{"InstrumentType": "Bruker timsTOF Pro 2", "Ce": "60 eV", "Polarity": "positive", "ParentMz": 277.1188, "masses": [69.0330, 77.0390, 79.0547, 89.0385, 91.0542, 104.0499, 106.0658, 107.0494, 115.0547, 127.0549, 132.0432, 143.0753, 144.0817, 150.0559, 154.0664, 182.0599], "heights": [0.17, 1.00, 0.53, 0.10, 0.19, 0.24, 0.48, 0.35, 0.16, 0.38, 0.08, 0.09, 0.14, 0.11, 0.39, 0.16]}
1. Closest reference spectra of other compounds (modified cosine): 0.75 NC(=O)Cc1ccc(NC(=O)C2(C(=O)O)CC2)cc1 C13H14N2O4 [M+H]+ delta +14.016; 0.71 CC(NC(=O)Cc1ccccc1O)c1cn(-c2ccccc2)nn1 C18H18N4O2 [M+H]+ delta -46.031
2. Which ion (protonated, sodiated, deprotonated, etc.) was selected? [M+H]+
3. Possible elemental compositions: C6H18ClFN6O3 (+0.8 ppm), C14H16N2O4 (+1.9 ppm), C12H13FN6O (-7.1 ppm); 24 CHNOPSFCl formulas within 10 ppm
4. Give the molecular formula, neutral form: C14H16N2O4
5. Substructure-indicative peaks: 77.0390 = phenyl
6. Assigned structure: CNC(=O)C1(C(=O)Nc2cc(C(=O)O)ccc2C)CC1
